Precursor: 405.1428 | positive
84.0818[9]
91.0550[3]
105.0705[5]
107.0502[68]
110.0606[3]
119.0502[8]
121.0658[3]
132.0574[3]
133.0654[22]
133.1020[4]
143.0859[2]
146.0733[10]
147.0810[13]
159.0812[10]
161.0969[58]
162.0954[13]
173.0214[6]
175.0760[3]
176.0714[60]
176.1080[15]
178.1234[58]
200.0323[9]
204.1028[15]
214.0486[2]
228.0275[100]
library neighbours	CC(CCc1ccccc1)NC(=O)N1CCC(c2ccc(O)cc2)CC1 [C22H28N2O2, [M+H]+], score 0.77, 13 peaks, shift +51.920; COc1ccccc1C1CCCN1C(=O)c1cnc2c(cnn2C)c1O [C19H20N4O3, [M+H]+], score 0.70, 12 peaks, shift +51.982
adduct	[M+H]+
formula	C21H19F3N2O3
fragments	228.0275 C10H5F3NO2+, 147.0810 C10H11O+, 84.0818 C5H10N+
diagnostic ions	84.0818 = tetrahydropyridinium (piperidine type)
groups	amide, phenol, benzene ring, indole, piperidine, trifluoromethyl
smiles	O=C(c1cc2ccc(OC(F)(F)F)cc2[nH]1)N1CCC(c2ccc(O)cc2)CC1
name	4-{1-[6-(trifluoromethoxy)-1H-indole-2-carbonyl]piperidin-4-yl}phenol
instrument	Bruker timsTOF Pro 2
collision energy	40 eV
ccs	202.3
